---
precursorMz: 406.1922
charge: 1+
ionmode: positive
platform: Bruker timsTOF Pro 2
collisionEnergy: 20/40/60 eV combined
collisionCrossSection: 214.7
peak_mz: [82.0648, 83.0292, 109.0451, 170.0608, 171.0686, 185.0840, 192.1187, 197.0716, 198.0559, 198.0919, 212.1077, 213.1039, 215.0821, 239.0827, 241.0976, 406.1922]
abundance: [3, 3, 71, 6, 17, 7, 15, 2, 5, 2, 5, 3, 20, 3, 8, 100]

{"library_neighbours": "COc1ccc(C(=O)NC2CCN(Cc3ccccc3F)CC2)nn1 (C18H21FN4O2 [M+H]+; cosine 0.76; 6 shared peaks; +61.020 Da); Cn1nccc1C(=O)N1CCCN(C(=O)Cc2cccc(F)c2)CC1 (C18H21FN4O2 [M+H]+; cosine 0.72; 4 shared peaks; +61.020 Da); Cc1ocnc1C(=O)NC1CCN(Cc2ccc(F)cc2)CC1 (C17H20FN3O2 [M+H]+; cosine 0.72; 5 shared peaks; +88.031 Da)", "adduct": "[M+H]+", "formula": "C24H24FN3O2", "diagnostic_ions": "109.0451 = fluorobenzyl", "smiles": "n1ccc(Oc2cccc(C(=O)NC3CCN(Cc4ccccc4F)CC3)c2)cc1"}
